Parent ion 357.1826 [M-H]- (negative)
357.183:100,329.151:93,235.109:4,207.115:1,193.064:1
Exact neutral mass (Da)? 358.1893. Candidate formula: C20H26N2O4. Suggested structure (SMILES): CCOc1ccccc1C(=O)NCC(=O)NC1C2CCOC2C12CCC2. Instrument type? Bruker timsTOF Pro 2. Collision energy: 20 eV. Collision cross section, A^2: 187.3.
